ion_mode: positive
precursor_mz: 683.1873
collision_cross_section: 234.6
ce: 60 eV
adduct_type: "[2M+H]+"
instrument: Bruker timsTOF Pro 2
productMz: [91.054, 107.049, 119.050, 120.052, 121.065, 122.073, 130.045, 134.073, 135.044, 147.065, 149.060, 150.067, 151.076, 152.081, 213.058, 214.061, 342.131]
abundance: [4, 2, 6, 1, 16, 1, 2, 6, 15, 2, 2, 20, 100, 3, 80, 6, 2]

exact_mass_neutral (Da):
341.0897
What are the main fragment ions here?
213.058 C10H13O3S+, 91.054 C7H7+
Formula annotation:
C16H17F2NO3S
Top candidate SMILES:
COc1cc(C(C)Nc2ccc(F)c(F)c2)ccc1S(C)(=O)=O
